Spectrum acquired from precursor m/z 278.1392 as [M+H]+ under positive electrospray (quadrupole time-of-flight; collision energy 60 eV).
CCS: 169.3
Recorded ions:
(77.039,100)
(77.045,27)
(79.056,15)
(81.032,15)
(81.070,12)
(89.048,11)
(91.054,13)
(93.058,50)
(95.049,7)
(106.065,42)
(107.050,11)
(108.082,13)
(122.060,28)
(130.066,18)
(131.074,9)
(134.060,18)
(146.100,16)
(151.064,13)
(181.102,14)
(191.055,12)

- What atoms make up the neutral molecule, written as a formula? C15H19NO4
- What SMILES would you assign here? Cc1cc(NC(=O)C2CCOC(C)C2)ccc1C(=O)O
- Which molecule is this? 2-methyl-4-(2-methyloxane-4-amido)benzoic acid
